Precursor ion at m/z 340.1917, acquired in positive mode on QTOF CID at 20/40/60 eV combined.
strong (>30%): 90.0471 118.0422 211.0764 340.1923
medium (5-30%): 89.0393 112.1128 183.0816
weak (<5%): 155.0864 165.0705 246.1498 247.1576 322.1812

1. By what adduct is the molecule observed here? [M+H]+
2. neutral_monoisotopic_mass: 339.1834
3. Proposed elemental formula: C21H25NO3
4. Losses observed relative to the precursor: H2O (water) to 322.1812
5. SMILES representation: O=C(c1ccc(COc2ccccc2)cc1)N1CCCCC(CO)C1
